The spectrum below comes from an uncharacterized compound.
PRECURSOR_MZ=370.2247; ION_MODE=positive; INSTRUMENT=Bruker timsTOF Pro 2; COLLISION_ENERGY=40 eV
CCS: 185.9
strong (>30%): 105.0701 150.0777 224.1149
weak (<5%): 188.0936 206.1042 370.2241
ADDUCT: [M+H]+
FORMULA: C20H27N5O2
SMILES: CCC(Cc1ccc(C)cc1)N(C)c1ncnc2c1ncn2C(CO)CO
NAME: 2-(6-{methyl[1-(4-methylphenyl)butan-2-yl]amino}-9H-purin-9-yl)propane-1,3-diol
